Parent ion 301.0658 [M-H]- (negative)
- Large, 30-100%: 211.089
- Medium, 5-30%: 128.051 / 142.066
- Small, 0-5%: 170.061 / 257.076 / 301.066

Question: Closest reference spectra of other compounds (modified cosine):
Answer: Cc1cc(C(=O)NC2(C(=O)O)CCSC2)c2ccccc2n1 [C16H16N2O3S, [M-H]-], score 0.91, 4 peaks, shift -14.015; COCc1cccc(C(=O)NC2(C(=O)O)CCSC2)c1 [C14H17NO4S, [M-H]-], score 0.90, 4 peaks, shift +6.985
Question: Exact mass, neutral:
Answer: 302.0725
Question: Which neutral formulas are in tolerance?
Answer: C15H14N2O3S (+1.9 ppm), C14H19ClO3S (-4.2 ppm), C11H18F3O2PS (+4.5 ppm), C8H17ClFN4O3P (+6.6 ppm), C9H19ClN2O5S (+9.1 ppm); 59 CHNOPSFCl formulas within 10 ppm
Question: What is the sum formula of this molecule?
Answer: C15H14N2O3S
Question: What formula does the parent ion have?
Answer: C15H13N2O3S-
Question: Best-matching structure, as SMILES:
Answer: O=C(NC1(C(=O)O)CCSC1)c1nccc2ccccc12
Question: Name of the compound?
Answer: 3-(isoquinoline-1-amido)thiolane-3-carboxylic acid
Question: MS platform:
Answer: Bruker timsTOF Pro 2
Question: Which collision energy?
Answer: 20/40/60 eV combined
Question: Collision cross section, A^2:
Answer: 175.2
